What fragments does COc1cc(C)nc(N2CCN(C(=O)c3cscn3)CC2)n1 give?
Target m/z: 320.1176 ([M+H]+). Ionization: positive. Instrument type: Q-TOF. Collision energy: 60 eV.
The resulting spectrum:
83.061, 4% "C4H7N2+" / 83.992, 29% "C3H2NS+" / 111.002, 35% "C4H3N2S+" / 111.986, 100% "C4H2NOS+" / 123.056, 5% "C6H7N2O+" / 133.077, 2% "C8H9N2+" / 143.019, 3% / 150.066, 2% "C7H8N3O+" / 155.028, 4% "C6H7N2OS+" / 166.098, 5% "C8H12N3O+"
